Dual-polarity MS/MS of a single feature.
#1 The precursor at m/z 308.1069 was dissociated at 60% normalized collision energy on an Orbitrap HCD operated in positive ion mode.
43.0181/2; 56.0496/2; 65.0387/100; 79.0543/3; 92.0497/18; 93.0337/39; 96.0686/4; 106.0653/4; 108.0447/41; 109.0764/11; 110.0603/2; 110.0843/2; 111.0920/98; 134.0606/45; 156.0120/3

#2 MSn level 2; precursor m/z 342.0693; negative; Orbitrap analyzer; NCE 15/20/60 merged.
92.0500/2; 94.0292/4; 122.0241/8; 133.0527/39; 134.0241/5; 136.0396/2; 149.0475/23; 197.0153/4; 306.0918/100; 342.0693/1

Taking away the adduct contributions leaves 307.0996 from 308.1069 as [M+H]+; 307.0999 from 342.0693 as [M+Cl]-.
Question: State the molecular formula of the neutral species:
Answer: C14H17N3O3S
Question: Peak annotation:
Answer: from the [M+H]+ precursor, 134.0606 C8H8NO+; 111.0920 C6H11N2+; 109.0764 C6H9N2+; 96.0686 C5H8N2+; 92.0497 C6H6N+
Question: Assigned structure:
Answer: c1cc(NC(C)=O)ccc1S(=O)(=O)n1cc(C)nc1CC
